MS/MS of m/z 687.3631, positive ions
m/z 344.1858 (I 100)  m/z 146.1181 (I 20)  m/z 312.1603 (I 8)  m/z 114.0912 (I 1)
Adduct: [2M+H]+
Formula: C20H25NO4
Precursor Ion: C40H51N2O8+
Fragments: 344.1858 C20H26NO4+; 312.1603 C19H22NO3+; 146.1181 C7H16NO2+
Smiles: COCC1CC(OC)CN1C(=O)Cc1cccc2ccc(OC)cc12
Name: 1-[(2S,4R)-4-methoxy-2-(methoxymethyl)pyrrolidin-1-yl]-2-(7-methoxynaphthalen-1-yl)ethan-1-one
Instrument: Bruker timsTOF Pro 2
Collision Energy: 40 eV
Ccs: 250.1
